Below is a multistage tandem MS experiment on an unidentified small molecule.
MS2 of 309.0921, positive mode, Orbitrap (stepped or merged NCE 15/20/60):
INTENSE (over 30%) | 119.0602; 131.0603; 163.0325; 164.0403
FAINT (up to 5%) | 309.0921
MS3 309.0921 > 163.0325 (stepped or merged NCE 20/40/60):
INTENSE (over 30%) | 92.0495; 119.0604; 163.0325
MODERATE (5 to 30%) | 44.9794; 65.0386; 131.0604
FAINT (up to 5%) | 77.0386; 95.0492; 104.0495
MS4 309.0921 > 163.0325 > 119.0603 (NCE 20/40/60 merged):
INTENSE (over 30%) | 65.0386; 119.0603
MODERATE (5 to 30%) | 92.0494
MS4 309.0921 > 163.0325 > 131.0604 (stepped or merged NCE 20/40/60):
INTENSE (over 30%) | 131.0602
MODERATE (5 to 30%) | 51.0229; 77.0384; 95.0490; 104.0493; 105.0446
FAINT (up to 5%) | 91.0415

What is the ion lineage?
C15H13N6S+ -(C7H6N4)-> C8H7N2S+ -(CS)-> C7H7N2+
C15H13N6S+ -(C7H6N4)-> C8H7N2S+ -(S)-> C8H7N2+
ADDUCT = [M+H]+
FORMULA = C15H12N6S
SMILES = c1ccc(-n2nnnc2SCc2nc3ccccc3[nH]2)cc1
